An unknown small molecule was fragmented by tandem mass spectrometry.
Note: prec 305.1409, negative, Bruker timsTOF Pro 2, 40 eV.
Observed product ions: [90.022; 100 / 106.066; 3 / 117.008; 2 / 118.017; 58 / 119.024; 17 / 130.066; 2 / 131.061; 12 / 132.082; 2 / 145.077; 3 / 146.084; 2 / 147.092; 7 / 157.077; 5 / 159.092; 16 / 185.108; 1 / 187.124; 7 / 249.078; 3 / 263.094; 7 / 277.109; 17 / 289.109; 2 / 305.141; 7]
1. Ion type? [M-H]-
2. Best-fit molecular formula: C18H18N4O
3. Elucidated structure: Cc1cccc2c1N(C1CC1)CCN2C(=O)c1c[nH]c(C#N)c1
